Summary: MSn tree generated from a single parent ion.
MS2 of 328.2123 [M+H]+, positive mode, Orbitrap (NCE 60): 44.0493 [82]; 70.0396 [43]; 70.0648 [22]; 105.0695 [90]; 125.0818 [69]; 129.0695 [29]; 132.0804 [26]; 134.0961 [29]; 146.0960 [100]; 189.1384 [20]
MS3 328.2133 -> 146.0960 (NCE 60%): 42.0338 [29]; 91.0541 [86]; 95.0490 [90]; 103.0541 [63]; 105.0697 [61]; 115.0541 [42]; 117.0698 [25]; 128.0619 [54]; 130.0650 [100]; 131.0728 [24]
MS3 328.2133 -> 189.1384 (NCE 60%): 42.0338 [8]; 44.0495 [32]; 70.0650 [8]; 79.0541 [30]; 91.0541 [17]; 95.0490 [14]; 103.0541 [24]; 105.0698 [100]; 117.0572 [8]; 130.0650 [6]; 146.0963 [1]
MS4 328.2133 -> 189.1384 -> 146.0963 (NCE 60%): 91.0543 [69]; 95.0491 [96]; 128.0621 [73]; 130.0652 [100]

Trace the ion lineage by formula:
C18H26N5O+ -(C8H14N4O)-> C10H12N+
C18H26N5O+ -(C6H9N3O)-> C12H17N2+ -(C2H5N)-> C10H12N+
Question: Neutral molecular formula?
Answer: C18H25N5O
Question: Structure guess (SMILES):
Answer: N1CCCN(Cc2ncnn2C(C)C)C(Cc2ccccc2)C1=O
